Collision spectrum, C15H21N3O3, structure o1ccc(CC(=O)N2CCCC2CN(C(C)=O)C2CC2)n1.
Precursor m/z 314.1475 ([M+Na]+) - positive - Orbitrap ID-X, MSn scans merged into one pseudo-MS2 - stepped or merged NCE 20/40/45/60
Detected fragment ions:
56.0494:3[C3H6N+] 137.1074:25[C8H13N2+] 205.1312:6[C10H18N2NaO+] 314.1476:100[C15H21N3NaO3+]
